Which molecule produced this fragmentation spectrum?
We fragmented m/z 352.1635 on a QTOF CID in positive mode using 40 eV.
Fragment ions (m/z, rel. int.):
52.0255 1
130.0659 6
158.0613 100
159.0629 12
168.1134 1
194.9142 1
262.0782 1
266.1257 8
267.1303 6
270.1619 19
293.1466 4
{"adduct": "[M+Na]+", "fragments": "270.1619 C16H20N3O+, 266.1257 C14H17N3NaO+, 158.0613 C10H8NO+", "diagnostic_ions": "130.0659 = indolylmethyl (quinolinium)", "formula": "C18H23N3O3", "rdbe": "9", "groups": "carboxylic acid; amide; tertiary amine; benzene ring; indole; piperazine", "smiles": "CC(CC(=O)O)N1CCN(C(=O)c2cn(C)c3ccccc23)CC1"}
